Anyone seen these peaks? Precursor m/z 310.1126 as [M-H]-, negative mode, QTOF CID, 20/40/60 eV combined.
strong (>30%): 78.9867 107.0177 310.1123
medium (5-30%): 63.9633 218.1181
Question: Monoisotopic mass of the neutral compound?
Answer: 311.1191
Question: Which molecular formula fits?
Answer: C15H21NO4S
Question: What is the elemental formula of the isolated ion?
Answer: C15H20NO4S-
Question: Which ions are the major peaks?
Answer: 218.1181 C13H16NO2-, 107.0177 C3H7O2S-, 78.9867 CH3O2S-, 63.9633 O2S-
Question: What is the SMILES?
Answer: CCS(=O)(=O)CC(=O)NCC1CCOC1c1ccccc1
